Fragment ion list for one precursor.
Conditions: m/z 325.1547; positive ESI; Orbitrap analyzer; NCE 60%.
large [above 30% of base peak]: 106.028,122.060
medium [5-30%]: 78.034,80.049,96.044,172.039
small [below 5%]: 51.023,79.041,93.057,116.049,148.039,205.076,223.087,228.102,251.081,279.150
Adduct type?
[M+H]+
Neutral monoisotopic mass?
324.1474
Report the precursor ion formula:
C19H21N2O3+
Q: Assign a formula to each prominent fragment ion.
172.039 C10H6NO2+, 122.060 C7H8NO+, 106.028 C6H4NO+, 96.044 C5H6NO+, 80.049 C5H6N+, 78.034 C5H4N+
Q: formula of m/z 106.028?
C6H4NO+
Name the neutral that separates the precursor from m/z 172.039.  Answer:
C9H15NO
Formula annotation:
C19H20N2O3
Sum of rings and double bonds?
11
Present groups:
lactam; ketone; alcohol; benzene ring; pyridine
Give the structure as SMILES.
CCCCN1C(=O)C(O)(CC(=O)c2cccnc2)c2ccccc21
